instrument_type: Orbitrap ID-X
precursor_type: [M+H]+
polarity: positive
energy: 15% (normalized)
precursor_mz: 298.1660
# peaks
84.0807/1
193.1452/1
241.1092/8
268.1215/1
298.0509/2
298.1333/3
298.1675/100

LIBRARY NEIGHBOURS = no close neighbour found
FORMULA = C16H19N5O
PRECURSOR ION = C16H20N5O+
CLASS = Organonitrogen compounds / Amines
SMILES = CN1CCN(c2cc3c(nn2)Oc2ccccc2N3C)CC1
NAME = Pipofezine
